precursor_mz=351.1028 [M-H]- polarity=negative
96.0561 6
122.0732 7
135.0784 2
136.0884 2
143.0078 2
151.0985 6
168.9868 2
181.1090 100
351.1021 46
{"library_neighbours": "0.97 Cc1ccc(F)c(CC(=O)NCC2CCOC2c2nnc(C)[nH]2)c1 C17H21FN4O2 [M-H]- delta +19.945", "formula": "C16H18ClFN4O2", "fragments": "181.1090 C8H13N4O-, 151.0985 C7H11N4-, 96.0561 C4H6N3-", "smiles": "c1cc(F)cc(Cl)c1CC(=O)NCC1CCOC1c1nnc(C)[nH]1", "instrument": "Bruker timsTOF Pro 2", "collision_energy": "stepped 20/40/60 eV", "ccs": "189.7"}
